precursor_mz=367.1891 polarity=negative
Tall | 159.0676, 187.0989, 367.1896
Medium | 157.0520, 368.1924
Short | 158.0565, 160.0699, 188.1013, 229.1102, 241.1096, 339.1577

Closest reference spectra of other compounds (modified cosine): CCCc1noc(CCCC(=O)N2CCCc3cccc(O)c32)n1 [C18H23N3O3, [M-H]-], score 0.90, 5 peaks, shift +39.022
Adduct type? [M-H]-
Neutral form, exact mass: 368.1961
Candidate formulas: C19H24N6O2 (+0.8 ppm), C14H27F3N6S (-1.7 ppm), C24H29FS (-2.8 ppm), C18H28F4O3 (-2.9 ppm), C13H29ClN6O4 (+6.8 ppm); 54 CHNOPSFCl formulas within 10 ppm
MolecularFormula: C19H24N6O2
Deduced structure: CCCc1noc(CCCC(=O)Nc2ccc3nnc(C4CCC4)n3c2)n1
Instrument: Bruker timsTOF Pro 2
Collision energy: stepped 20/40/60 eV
Collision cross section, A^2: 204.7
